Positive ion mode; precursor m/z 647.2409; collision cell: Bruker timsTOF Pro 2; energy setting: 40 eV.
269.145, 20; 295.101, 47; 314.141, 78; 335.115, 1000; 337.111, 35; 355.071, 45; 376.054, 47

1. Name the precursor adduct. [2M+Na]+
2. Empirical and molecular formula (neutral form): C13H20N4O3S
3. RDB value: 6
